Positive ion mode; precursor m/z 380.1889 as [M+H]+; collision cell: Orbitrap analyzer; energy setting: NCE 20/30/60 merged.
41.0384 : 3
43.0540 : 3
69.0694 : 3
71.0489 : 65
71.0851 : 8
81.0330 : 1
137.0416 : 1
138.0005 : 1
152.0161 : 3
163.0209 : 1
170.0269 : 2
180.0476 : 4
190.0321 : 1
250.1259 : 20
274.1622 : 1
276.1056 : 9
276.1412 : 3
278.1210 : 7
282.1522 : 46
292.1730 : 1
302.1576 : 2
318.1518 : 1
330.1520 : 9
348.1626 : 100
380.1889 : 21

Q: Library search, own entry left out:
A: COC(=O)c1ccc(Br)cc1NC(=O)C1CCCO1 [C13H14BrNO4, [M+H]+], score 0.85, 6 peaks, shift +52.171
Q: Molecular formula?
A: C20H29NO4S
Q: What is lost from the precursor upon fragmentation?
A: CH4O (methanol) to 348.1626
Q: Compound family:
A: Organoheterocyclic compounds > Thiophenes > Thiophene carboxylic acids and derivatives
Q: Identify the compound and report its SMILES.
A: CCC(C)(C)C1CCc2c(sc(NC(=O)C3CCCO3)c2C(=O)OC)C1
